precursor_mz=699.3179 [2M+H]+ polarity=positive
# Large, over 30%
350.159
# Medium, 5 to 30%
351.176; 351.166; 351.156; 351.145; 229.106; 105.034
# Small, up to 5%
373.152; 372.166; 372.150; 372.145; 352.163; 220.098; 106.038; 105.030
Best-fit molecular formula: C19H19N5O2
Identify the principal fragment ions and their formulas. 350.159 C19H20N5O2+; 229.106 C12H13N4O+; 105.034 C7H5O+
Diagnostic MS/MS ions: 105.034 = benzoyl
Identify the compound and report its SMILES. c1ccccc1C(=O)N1CCCC(c2nc(-c3nccc(C)n3)no2)C1
Which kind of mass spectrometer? Bruker timsTOF Pro 2
Collision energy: 20/40/60 eV combined
Collision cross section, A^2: 253.4
